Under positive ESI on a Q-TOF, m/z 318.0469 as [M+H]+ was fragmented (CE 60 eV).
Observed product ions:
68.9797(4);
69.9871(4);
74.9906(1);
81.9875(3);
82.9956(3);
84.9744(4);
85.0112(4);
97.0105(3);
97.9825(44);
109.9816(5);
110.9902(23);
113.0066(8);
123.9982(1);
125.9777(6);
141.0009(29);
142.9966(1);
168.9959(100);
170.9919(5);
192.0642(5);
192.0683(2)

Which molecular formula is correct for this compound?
C12H15NO5S2
In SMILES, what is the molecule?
COC(=O)c1ccc(C(=O)N(C)C2CCS(=O)(=O)C2)s1
